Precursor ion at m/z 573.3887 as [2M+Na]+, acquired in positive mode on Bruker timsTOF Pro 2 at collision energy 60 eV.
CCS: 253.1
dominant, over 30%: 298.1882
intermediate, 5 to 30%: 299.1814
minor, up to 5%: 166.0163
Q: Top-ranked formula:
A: C16H25N3O
Q: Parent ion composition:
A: C32H50N6NaO2+
Q: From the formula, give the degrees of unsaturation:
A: 6
Q: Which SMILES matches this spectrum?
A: C(C)(NC(=O)C1CC(C)CC(C)(C)C1)c1cnccn1
